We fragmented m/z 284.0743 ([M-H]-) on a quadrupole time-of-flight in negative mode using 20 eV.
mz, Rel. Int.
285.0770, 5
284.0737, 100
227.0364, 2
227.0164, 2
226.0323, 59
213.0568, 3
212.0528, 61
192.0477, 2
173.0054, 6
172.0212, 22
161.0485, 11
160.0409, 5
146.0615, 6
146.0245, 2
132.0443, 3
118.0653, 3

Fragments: 226.0323 C10H6F2NO3-; 212.0528 C10H8F2NO2-; 172.0212 C7H4F2NO2-; 161.0485 C9H7NO2-; 146.0615 C9H8NO-
Formula: C13H13F2NO4
Rdbe: 7
Smiles: C(=O)(Nc1ccc2c(c1)OC(F)(F)O2)C(C)OCC=C
